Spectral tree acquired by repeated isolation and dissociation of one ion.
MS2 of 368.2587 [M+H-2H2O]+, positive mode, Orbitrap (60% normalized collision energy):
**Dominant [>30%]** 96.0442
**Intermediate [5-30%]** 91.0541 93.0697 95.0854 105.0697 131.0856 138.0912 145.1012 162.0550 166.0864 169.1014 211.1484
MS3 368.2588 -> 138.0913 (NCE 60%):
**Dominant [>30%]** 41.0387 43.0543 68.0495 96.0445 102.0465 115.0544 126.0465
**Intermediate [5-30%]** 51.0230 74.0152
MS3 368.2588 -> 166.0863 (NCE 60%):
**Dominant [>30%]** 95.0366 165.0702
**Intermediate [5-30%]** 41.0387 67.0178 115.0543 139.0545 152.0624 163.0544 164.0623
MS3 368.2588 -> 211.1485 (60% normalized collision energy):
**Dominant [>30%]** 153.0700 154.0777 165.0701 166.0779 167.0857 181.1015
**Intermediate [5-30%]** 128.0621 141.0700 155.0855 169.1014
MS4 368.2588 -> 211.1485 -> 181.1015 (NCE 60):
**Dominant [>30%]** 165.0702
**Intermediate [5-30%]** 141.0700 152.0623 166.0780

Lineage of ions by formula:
C24H34NO2+ -(C8H15NO2)-> C16H19+ -(C2H6)-> C14H13+
Chemical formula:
C24H37NO4
Top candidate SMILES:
C1(C)=CC2C=C(C)CCC(O)C(OC)CC(=O)C23C(=O)NC(CC(C)C)C3C1C
